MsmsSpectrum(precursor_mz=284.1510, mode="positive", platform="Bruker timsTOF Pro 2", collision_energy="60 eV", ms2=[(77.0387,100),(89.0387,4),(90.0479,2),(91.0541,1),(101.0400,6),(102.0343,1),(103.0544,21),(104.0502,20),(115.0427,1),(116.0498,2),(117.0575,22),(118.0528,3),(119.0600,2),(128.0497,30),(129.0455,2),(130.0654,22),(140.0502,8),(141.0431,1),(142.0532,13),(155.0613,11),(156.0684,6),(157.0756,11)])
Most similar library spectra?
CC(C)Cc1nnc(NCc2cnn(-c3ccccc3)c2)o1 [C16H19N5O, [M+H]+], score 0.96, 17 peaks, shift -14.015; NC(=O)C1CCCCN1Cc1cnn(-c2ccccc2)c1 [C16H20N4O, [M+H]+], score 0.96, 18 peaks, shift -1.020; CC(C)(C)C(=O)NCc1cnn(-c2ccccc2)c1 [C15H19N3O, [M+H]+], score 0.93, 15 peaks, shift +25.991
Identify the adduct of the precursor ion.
[M+H]+
Candidate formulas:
C15H17N5O (+1.5 ppm), C11H22FNO6 (+2.1 ppm), C12H18FN5O2 (-2.6 ppm); 17 CHNOPSFCl formulas within 10 ppm
Formula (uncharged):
C15H17N5O
Peak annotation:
157.0756 C10H9N2+, 155.0613 C10H7N2+, 142.0532 C9H6N2+, 128.0497 C9H6N+, 77.0387 C6H5+
What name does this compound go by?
N-[(1-phenyl-1H-pyrazol-4-yl)methyl]-5-propyl-1,3,4-oxadiazol-2-amine
Best-matching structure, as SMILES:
CCCc1nnc(NCc2cnn(-c3ccccc3)c2)o1
